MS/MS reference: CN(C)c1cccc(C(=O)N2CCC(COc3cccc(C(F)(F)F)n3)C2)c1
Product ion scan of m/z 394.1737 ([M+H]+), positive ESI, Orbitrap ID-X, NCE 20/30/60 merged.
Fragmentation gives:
| mass/charge | INTENSITY |
| ----- | ----- |
| 42.0337 | 4 |
| 79.0540 | 4 |
| 105.0571 | 3 |
| 120.0806 | 49 |
| 138.0913 | 6 |
| 148.0754 | 100 |
| 231.1491 | 2 |
| 394.1739 | 28 |
